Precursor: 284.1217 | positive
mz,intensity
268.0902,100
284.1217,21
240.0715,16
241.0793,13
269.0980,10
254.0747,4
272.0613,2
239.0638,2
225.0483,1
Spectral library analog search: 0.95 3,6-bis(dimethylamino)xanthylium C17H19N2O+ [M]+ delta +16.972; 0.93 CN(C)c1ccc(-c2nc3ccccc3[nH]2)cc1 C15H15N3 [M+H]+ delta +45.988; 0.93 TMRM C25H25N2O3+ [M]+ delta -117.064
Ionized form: [M]+
Which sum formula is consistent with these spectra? C16H18N3S+
Formula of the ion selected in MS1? C16H18N3S+
Which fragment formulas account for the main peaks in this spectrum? 269.0980 C15H15N3S+; 268.0902 C15H14N3S+; 254.0747 C14H12N3S+; 241.0793 C14H13N2S+; 240.0715 C14H12N2S+
Predicted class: Benzothiazines
Assigned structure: CN(C)c1ccc2nc3ccc(=[N+](C)C)cc-3sc2c1
Instrument: Orbitrap ID-X
CE: 60% (normalized)
